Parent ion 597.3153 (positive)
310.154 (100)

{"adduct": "[2M+Na]+", "formula": "C16H21N3O2", "precursor_ion": "C32H42N6NaO4+", "instrument": "Bruker timsTOF Pro 2", "collision_energy": "20 eV", "ccs": "243.0"}
